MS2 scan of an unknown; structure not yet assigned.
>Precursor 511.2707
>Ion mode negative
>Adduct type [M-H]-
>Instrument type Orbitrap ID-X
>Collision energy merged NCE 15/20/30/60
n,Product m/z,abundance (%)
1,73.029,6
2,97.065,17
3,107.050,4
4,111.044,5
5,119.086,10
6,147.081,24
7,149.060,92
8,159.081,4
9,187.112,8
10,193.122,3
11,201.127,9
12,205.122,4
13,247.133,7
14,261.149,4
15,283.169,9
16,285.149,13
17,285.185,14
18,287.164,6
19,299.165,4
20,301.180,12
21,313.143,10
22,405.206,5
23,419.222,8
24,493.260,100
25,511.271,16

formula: C30H40O7
class: Lipids and lipid-like molecules > Prenol lipids
smiles: CC(=CC(=O)CC(C)C(=O)O)C1CC(=O)C2(C)C3=C(C(=O)CC12C)C1(C)CCC(=O)C(C)(C)C1CC3O
name: Ganoderenic Acid D
